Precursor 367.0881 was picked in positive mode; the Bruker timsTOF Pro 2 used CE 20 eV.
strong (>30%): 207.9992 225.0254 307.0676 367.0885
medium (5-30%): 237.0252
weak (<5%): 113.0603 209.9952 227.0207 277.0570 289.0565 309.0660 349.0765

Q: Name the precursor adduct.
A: [M+H]+
Q: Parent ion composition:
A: C17H20ClN2O3S+
Q: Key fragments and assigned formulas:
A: 307.0676 C15H16ClN2OS+, 289.0565 C15H14ClN2S+, 237.0252 C11H10ClN2S+, 225.0254 C10H10ClN2S+, 207.9992 C10H7ClNS+
Q: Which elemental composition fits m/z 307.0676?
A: C15H16ClN2OS+
Q: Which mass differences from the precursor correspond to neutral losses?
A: C2H4O2 (acetic acid) to 307.0676
Q: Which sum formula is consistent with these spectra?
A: C17H19ClN2O3S
Q: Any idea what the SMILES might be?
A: O1CCC(CC(=O)O)(NCc2csc(-c3ccc(Cl)cc3)n2)CC1
